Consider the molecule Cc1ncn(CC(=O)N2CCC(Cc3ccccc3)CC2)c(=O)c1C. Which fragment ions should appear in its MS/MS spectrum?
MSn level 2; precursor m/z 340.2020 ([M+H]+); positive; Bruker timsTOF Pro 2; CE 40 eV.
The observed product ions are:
30-100%: 340.2029 [C20H26N3O2+] 188.1440 [C13H18N+] 174.1285 [C12H16N+]
5-30%: 216.1389 [C14H18NO+] 176.1443 [C12H18N+] 165.0668 [C8H9N2O2+] 145.1018 [C11H13+] 137.0722 [C7H9N2O+] 131.0865 [C10H11+] 129.0709 [C10H9+] 110.0608 [C6H8NO+] 98.0612 [C5H8NO+] 96.0813 [C6H10N+] 91.0552 [C7H7+] 82.0663 [C5H8N+]
0-5%: 146.0988 [C10H12N+]
CCS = 192.6
